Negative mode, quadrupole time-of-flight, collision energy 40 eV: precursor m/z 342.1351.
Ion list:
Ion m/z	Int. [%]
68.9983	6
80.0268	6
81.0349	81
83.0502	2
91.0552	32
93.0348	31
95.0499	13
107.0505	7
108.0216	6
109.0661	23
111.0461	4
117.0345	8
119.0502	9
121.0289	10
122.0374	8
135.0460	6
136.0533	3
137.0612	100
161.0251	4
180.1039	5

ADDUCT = [M-H]-
NEUTRAL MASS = 343.1420
PRECURSOR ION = C19H20NO5-
FRAGMENTS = 137.0612 C8H9O2-; 109.0661 C7H9O-; 93.0348 C6H5O-; 91.0552 C7H7-; 81.0349 C5H5O-
FORMULA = C19H21NO5
RDBE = 10
GROUPS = carboxylic acid; amide; benzene ring; morpholine; furan
SMILES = CCc1ccc(C2COCCN2C(=O)Cc2cccc(C(=O)O)c2)o1
